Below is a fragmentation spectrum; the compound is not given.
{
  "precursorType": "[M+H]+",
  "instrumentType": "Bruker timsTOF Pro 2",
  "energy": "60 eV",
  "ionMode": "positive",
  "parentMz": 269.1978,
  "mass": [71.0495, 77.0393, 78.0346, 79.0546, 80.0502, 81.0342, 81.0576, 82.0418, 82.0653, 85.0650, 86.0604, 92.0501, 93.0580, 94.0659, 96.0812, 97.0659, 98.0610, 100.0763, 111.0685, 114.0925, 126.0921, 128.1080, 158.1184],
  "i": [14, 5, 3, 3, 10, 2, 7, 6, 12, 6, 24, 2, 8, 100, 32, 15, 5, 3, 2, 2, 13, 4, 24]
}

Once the [M+H]+ adduct is accounted for, M = 269.1978 - 1.0073 = 268.1905 Da.
3 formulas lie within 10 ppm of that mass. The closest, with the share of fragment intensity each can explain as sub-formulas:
C10H25FN4O3 -2.0 ppm, 48%
C13H24N4O2 +2.2 ppm, 100%
C8H25ClN8 +5.4 ppm, 0%
Of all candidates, C13H24N4O2 explains the product ions best (+2.2 ppm, RDBE 4).
Fragment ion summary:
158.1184 C8H16NO2+, loss of C5H9N3
126.0921 C7H12NO+, loss of C6H13N3O
97.0659 C6H9O+, loss of C7H16N4O
96.0812 C6H10N+, loss of C7H15N3O2
94.0659 C6H8N+, loss of C7H17N3O2
86.0604 C4H8NO+, loss of C9H17N3O
82.0653 C5H8N+, loss of C8H17N3O2
80.0502 C5H6N+, loss of C8H19N3O2
71.0495 C4H7O+, loss of C9H18N4O
Final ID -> CCn1c(C)nnc1CN1CC(OC)CC1COC | C13H24N4O2
Stereo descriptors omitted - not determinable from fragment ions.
